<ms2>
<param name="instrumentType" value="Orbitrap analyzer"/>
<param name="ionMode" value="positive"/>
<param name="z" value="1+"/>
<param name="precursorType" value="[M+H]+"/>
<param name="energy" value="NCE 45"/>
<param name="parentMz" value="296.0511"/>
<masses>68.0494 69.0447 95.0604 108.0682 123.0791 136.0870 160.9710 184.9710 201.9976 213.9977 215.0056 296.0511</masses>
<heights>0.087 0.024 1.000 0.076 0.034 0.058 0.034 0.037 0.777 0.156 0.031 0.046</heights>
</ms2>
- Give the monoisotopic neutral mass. 295.0433
- What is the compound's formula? C11H14BrN5
- Label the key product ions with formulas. 215.0056 C7H10BrN3+, 213.9977 C7H9BrN3+, 201.9976 C6H9BrN3+, 184.9710 C6H6BrN2+, 136.0870 C7H10N3+, 123.0791 C6H9N3+, 108.0682 C6H8N2+, 95.0604 C5H7N2+
- Precursor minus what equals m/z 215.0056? C4H5N2
- Notes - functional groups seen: pyrazole, pyrimidine, aryl bromide
- Write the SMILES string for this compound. Cc1nc(C)c(Br)c(NCCc2ccn[nH]2)n1
